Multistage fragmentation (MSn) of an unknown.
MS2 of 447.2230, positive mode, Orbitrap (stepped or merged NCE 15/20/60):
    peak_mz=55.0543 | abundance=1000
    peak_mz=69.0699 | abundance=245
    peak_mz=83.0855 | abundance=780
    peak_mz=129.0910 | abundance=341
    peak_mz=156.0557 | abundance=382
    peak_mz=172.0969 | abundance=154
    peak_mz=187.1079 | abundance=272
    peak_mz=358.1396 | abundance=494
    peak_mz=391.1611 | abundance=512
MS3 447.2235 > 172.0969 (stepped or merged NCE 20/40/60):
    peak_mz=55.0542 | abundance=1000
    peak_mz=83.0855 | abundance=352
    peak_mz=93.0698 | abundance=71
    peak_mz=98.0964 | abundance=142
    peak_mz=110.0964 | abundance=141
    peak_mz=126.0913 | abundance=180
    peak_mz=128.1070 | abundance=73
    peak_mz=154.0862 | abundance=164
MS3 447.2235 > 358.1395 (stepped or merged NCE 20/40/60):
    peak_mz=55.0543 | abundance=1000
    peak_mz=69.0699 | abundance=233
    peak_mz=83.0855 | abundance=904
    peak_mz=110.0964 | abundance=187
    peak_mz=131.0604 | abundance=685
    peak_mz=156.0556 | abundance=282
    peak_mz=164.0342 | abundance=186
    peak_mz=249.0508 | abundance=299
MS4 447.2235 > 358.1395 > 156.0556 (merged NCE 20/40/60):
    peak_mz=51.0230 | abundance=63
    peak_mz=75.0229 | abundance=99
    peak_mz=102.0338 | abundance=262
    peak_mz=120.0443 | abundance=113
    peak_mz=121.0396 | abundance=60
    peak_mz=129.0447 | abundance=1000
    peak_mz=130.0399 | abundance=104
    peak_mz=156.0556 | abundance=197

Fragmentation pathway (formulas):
C22H31N4O6+ -(C14H17N3O3)-> C8H14NO3+
C22H31N4O6+ -(C4H11NO)-> C18H20N3O5+ -(C9H14O5)-> C9H6N3+
{"adduct": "[M+H]+", "formula": "C22H30N4O6", "class": "Benzenoids > Benzene and substituted derivatives > Phenylcarbamic acid esters", "smiles": "O=C(NCCCCCCC(=O)NO)c1cc(-c2ccc(NC(=O)OC(C)(C)C)cc2)on1"}
